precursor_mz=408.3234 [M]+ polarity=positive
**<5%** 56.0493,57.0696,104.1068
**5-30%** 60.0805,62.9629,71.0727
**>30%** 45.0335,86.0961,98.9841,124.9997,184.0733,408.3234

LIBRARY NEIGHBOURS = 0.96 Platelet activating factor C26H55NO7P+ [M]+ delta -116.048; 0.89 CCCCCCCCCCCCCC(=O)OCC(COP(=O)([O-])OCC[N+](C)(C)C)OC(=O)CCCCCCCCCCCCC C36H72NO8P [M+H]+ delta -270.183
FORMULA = C21H47NO4P+
PRECURSOR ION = C21H47NO4P+
DIAGNOSTIC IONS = 184.0733 = phosphocholine head group, 104.1068 = choline, 60.0805 = protonated trimethylamine, 57.0696 = butyl cation
CLASS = Organic nitrogen compounds > Organonitrogen compounds > Quaternary ammonium salts
NP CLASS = Fatty acids; Glycerophospholipids
SMILES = CCCCCCCCCCCCCCCCOP(=O)(O)OCC[N+](C)(C)C
NAME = Miltefosine
REPORTED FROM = Xenorhabdus nematophila, Carica papaya
INSTRUMENT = Orbitrap ID-X, MSn scans merged into one pseudo-MS2
COLLISION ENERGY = merged NCE 20/40/45/60
